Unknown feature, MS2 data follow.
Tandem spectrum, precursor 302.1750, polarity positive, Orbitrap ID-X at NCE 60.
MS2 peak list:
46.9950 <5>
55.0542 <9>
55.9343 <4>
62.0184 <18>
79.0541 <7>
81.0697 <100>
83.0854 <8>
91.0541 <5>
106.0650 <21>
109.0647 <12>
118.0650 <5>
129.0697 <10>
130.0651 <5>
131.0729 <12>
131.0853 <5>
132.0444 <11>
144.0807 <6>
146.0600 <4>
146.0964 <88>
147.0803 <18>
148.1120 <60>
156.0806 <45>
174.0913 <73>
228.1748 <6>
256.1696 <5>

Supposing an [M+H]+ ion, M works out to 302.1750 - 1.0073 = 301.1677 Da.
12 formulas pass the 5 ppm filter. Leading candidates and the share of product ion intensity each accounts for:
C18H23NO3 -0.2 ppm, 95%
C16H25F2NS +0.5 ppm, 63%
C11H23N7OS -2.5 ppm, 69%
C12H24N5O2P +3.2 ppm, 66%
C11H20FN7O2 +4.9 ppm, 66%
m/z 228.1748 unexplained by C11H23N7OS; explained by C18H23NO3 as C16H22N+.
On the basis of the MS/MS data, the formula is C18H23NO3 (-0.2 ppm; 8 rings and double bonds).
So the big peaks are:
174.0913 C11H12NO+, loss of C7H12O2
156.0806 C11H10N+, loss of C7H14O3
148.1120 C10H14N+, loss of C8H10O3
146.0964 C10H12N+, loss of C8H12O3
81.0697 C6H9+, loss of C12H15NO3
Fragment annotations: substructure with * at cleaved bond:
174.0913 *C(=O)Nc1cccc2c1CCCC2
148.1120 *Nc1cccc2c1CCCC2
146.0964 *Nc1cccc2c1CCCC2
81.0697 *C1CCCCC1*
So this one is 2-(5,6,7,8-tetrahydronaphthalen-1-ylcarbamoyl)cyclohexanecarboxylic acid, C18H23NO3, with SMILES O=C(O)C1CCCCC1C(=O)Nc1cccc2c1CCCC2.
